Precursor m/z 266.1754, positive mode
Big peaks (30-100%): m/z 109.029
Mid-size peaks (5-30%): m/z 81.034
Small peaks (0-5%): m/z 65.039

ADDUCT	[M+H]+
FORMULA	C15H23NO3
FRAGMENTS	109.029 C6H5O2+; 81.034 C5H5O+
SMILES	O=C(NCC1CCOC1C(C)(C)C)c1occc1C
INSTRUMENT	Bruker timsTOF Pro 2
COLLISION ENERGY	60 eV
CCS	159.4
